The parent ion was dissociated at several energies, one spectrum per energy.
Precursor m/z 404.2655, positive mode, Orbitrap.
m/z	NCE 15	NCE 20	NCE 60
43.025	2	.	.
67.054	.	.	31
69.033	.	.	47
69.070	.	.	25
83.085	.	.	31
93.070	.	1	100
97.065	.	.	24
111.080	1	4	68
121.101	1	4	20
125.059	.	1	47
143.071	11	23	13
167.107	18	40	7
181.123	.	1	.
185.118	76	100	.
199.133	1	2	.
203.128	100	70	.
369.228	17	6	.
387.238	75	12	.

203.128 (C10H19O4+) is most intense at low collision energy but is overtaken by 93.070 (C7H9+) at high collision energy.
ADDUCT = [M+NH4]+
FRAGMENTS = 387.238 C20H35O7+, 369.228 C20H33O6+, 203.128 C10H19O4+, 185.118 C10H17O3+, 167.107 C10H15O2+, 143.071 C7H11O3+, 125.059 C7H9O2+, 121.101 C9H13+
FORMULA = C20H34O7
SMILES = CC(O)CC1CCC(C(C)C(=O)OC(C)CC2CCC(C(C)C(=O)O)O2)O1
